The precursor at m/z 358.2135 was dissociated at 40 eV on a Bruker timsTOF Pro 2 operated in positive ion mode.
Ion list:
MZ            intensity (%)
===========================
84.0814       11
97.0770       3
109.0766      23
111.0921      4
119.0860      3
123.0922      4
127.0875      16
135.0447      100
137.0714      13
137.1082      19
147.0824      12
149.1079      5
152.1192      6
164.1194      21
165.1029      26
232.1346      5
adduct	[M+H]+
fragments	165.1029 C9H13N2O+, 135.0447 C8H7O2+, 109.0766 C6H9N2+
diagnostic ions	135.0447 = methylenedioxybenzyl or methoxybenzoyl
formula	C20H27N3O3
groups	secondary amine; benzene ring; imidazole
smiles	CCn1ccnc1C1OCCC1NC(C)CCc1ccc2c(c1)OCO2
